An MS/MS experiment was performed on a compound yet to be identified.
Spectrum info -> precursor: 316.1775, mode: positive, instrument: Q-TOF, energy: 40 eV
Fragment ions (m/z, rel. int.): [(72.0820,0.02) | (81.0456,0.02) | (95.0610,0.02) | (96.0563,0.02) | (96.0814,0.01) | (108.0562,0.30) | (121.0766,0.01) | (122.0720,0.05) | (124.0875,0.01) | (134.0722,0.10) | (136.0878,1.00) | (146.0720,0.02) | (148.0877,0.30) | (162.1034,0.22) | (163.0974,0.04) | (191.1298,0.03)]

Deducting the [M+H]+ adduct from the precursor gives 316.1775 - 1.0073 = 315.1702 Da.
Taking C16H21N5O2 from the 24 candidates at 10 ppm (+2.2 ppm error, RDBE 9).
Fragment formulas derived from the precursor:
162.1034 C9H12N3+, loss of C7H10N2O2
148.0877 C8H10N3+, loss of C8H12N2O2
136.0878 C7H10N3+, loss of C9H12N2O2
134.0722 C7H8N3+, loss of C9H14N2O2
108.0562 C5H6N3+, loss of C11H16N2O2
Identity: 1-({4H,6H,7H-pyrano[3,4-d][1,2]oxazol-3-yl}methyl)-4-(pyridazin-3-yl)-1,4-diazepane, C16H21N5O2, structure c1cnnc(N2CCCN(Cc3noc4c3COCC4)CC2)c1.
